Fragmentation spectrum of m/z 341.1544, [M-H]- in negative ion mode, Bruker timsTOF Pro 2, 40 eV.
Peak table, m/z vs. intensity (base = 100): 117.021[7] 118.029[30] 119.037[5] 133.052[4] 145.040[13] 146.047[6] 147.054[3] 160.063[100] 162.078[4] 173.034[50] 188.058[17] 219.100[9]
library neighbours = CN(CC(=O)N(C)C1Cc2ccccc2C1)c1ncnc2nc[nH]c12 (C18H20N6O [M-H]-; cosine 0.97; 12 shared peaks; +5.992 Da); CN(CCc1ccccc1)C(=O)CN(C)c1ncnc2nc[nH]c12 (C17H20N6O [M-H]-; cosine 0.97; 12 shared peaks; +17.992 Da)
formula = C17H19FN6O
fragments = 219.100 C9H11N6O-; 188.058 C8H6N5O-; 173.034 C7H3N5O-; 160.063 C7H6N5-; 146.047 C6H4N5-
groups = amide; benzene ring; imidazole; pyrimidine; aryl fluoride
smiles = CN(CCc1ccc(F)cc1)C(=O)CN(C)c1ncnc2nc[nH]c12
